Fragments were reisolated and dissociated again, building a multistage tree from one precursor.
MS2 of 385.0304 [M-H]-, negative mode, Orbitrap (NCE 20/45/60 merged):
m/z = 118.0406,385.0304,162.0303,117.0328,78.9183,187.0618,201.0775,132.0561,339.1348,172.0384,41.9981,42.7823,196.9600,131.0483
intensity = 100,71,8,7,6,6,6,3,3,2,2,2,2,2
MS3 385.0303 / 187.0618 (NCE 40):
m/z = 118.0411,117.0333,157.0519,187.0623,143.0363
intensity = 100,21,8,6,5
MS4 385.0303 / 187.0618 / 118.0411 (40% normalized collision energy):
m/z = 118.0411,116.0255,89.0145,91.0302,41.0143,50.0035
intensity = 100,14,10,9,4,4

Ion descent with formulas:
C17H14BrN4O2-, minus C8H7BrO gives C9H7N4O-, minus C3H3NO gives C6H4N3-
formula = C17H15BrN4O2
smiles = O=C(c1ccc2[nH]cnc2n1)N1CCOC(c2ccc(Br)cc2)C1
